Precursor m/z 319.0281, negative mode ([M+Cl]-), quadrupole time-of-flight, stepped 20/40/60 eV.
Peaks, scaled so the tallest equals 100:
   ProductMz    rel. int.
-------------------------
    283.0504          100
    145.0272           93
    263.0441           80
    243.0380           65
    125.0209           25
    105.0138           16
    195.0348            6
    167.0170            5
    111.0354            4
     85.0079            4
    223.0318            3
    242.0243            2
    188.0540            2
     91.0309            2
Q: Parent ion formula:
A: C13H8ClF4N2O-
Q: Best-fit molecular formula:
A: C13H8F4N2O
Q: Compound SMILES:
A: O=C(Cc1cc(F)c(F)cc1F)Nc1ccncc1F
